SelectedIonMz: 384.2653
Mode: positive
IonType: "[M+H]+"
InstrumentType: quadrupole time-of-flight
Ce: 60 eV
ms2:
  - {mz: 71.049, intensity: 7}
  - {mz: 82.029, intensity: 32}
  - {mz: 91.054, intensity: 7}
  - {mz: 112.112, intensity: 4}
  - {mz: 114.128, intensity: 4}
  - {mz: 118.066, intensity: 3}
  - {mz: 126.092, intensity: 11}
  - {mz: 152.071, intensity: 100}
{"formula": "C23H33N3O2", "smiles": "Cc1noc(C(C)C)c1C(=O)NCc1ccc(CN2CC(C)CC(C)C2)cc1", "name": "N-({4-[(3,5-dimethylpiperidin-1-yl)methyl]phenyl}methyl)-3-methyl-5-(propan-2-yl)-1,2-oxazole-4-carboxamide"}
